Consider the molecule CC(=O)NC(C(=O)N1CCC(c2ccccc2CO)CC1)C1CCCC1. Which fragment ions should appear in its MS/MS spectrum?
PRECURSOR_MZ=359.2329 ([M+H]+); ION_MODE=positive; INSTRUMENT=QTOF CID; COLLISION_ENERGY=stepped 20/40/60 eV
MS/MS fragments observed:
192.139 999
174.128 623
168.102 62
140.107 307
98.097 407
81.070 80
Ion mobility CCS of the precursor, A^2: 193.3
